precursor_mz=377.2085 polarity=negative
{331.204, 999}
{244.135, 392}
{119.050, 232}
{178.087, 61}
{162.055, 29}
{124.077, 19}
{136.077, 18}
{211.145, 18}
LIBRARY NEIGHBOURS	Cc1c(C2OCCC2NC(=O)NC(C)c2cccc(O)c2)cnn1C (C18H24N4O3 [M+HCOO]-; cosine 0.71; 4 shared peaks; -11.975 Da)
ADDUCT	[M+HCOO]-
FORMULA	C19H28N2O3
FRAGMENTS	331.204 C19H27N2O3-; 244.135 C15H18NO2-; 178.087 C10H12NO2-; 119.050 C8H7O-
SMILES	CC(NC(=O)CC1(N2CCOCC2)CCCC1)c1cccc(O)c1
INSTRUMENT	Bruker timsTOF Pro 2
COLLISION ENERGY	40 eV
CCS	190.0
